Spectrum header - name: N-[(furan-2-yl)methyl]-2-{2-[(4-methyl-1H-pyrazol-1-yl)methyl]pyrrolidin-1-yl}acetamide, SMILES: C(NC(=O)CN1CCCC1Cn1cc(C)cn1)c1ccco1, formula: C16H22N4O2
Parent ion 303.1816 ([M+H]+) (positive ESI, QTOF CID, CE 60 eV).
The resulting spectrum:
98.096 2 C6H12N+
96.081 70 C6H10N+
95.060 2 C5H7N2+
94.065 6 C6H8N+
84.081 5 C5H10N+
82.065 3 C5H8N+
81.034 100 C5H5O+
80.049 4 C5H6N+
77.039 2 C6H5+
69.070 2 C5H9+
68.050 4 C4H6N+
